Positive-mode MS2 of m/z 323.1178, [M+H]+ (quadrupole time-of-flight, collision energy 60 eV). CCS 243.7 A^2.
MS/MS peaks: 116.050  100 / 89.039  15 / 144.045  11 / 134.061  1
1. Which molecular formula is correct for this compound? C14H18N4O3S
2. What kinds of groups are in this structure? amide; sulfonamide; benzene ring; indole; piperazine
3. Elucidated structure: c1cc2cccc(C(=O)N3CCN(S(=O)(=O)NC)CC3)c2[nH]1
